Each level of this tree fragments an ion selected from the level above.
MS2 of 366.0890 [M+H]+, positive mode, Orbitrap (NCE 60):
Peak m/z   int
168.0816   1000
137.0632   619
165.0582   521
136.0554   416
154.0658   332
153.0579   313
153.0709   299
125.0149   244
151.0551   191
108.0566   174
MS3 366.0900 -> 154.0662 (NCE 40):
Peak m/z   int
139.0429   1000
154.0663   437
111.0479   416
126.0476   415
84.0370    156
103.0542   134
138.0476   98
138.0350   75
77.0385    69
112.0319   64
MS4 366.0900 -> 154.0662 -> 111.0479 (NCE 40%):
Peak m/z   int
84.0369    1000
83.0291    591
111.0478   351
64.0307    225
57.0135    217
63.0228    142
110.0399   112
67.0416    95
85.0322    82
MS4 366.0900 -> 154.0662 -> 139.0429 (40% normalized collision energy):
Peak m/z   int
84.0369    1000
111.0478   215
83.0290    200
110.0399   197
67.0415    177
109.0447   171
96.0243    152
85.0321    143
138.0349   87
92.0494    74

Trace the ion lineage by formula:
C18H18ClFNO4+ -(C10H9ClO3)-> C8H9FNO+ -(C2H3O)-> C6H6FN+
C18H18ClFNO4+ -(C10H9ClO3)-> C8H9FNO+ -(CH3)-> C7H6FNO+
Q: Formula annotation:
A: C18H17ClFNO4
Q: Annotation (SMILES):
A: O(C)c1cc(Cl)cc2c1OC(C)C(=O)N(c1ccc(OC)c(F)c1)C2
